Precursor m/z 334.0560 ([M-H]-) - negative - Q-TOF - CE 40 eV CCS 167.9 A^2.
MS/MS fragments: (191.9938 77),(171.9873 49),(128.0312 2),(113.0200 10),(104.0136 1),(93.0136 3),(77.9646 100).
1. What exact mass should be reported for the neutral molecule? 335.0639
2. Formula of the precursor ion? C13H14F2NO5S-
3. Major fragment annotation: 171.9873 C6H3FNO2S-, 113.0200 C6H3F2-, 93.0136 C6H2F-, 77.9646 NO2S-
4. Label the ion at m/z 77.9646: NO2S-
5. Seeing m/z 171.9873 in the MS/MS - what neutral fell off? C7H11FO3
6. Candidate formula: C13H15F2NO5S
7. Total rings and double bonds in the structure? 6
8. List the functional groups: carboxylic acid; sulfonamide; benzene ring; aryl fluoride
9. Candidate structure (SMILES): O=C(O)C1(CNS(=O)(=O)c2c(F)cccc2F)CCOCC1
